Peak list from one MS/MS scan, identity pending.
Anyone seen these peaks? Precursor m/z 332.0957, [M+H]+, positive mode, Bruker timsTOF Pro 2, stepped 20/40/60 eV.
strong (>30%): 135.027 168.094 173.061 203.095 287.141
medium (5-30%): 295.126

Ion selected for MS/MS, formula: C17H18NO4S+
Major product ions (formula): 173.061 C11H9O2+, 135.027 C8H7S+
Give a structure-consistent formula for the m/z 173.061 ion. C11H9O2+
Neutral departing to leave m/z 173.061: C6H9NO2S
State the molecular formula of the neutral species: C17H17NO4S
Equivalents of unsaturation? 10
Which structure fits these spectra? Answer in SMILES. c1c(COC(=O)c2ccco2)cccc1SC1CCN(C)C1=O
